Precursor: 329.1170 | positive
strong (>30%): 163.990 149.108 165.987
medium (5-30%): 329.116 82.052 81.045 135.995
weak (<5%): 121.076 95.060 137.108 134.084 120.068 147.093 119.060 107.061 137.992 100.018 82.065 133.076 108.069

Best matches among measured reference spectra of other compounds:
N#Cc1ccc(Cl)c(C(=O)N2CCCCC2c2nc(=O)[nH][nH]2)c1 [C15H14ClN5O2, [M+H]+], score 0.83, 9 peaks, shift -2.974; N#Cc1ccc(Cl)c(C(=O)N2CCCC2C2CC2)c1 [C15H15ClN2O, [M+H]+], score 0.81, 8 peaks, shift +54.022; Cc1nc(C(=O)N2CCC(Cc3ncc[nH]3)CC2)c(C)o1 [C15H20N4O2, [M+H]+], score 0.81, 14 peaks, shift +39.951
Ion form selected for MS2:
[M+H]+
What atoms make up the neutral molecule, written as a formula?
C17H17ClN4O
What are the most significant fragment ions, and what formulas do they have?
163.990 C8H3ClNO+, 149.108 C9H13N2+, 135.995 C7H3ClN+, 82.052 C4H6N2+, 81.045 C4H5N2+
Report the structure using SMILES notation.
N#Cc1ccc(Cl)c(C(=O)N2CCC(Cc3ncc[nH]3)CC2)c1
Which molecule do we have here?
4-chloro-3-{4-[(1H-imidazol-2-yl)methyl]piperidine-1-carbonyl}benzonitrile
Instrument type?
Bruker timsTOF Pro 2
CE:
40 eV
Collision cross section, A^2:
177.4
